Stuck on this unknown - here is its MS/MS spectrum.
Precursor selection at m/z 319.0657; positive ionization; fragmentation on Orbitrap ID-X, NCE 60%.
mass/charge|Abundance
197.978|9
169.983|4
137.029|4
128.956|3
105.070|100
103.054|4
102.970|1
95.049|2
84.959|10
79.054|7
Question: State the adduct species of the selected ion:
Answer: [M+H]+
Question: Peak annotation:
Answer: 197.978 C8H5ClNOS+; 169.983 C7H5ClNS+; 105.070 C8H9+; 103.054 C8H7+; 79.054 C6H7+
Question: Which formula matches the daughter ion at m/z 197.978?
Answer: C8H5ClNOS+
Question: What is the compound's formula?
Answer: C16H15ClN2OS
Question: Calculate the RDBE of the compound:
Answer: 10
Question: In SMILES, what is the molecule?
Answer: Cc1ccc(CNC(=O)c2cc3sc(Cl)cc3n2C)cc1
Question: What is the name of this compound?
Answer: GNF-Pf-3298
